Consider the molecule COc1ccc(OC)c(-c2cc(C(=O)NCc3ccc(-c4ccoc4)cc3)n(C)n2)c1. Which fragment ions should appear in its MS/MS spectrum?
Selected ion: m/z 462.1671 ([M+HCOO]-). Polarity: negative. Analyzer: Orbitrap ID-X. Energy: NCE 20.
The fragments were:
416.1616 999
44.9976 441
217.0974 62
198.0552 51
394.0822 44
